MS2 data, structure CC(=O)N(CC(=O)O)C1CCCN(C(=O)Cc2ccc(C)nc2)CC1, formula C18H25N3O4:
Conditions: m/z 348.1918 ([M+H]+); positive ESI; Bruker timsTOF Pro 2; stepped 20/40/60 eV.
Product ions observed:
mass/charge:
77.0385 79.0542 96.0811 98.0967 106.0654 134.0607 173.1294 231.1496 260.1762 306.1815 348.1925
Abundance:
4 4 3 35 25 74 6 12 14 12 100
assignment:
[C6H5+] [C6H7+] [C6H10N+] [C6H12N+] [C7H8N+] [C8H8NO+] [C8H17N2O2+] [C14H19N2O+] [C15H22N3O+] [C16H24N3O3+] [C18H26N3O4+]
CCS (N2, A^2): 177.6
